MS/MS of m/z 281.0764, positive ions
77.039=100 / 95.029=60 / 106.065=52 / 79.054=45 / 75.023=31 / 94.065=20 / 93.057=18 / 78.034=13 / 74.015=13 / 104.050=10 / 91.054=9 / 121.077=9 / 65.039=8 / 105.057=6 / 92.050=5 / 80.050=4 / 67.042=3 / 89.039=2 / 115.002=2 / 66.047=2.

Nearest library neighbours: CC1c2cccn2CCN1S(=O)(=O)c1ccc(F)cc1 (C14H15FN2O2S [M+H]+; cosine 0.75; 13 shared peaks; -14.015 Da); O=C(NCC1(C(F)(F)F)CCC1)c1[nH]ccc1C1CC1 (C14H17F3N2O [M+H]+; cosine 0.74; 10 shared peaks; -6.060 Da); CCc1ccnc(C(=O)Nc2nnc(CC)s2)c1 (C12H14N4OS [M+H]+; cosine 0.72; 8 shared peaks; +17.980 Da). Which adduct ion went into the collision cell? [M+H]+. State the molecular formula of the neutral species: C13H13FN2O2S. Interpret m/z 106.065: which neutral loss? C6H6FNO2S. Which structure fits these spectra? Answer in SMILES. Cc1cccnc1CNS(=O)(=O)c1ccc(F)cc1. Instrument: Bruker timsTOF Pro 2. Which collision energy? 60 eV. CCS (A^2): 160.1.
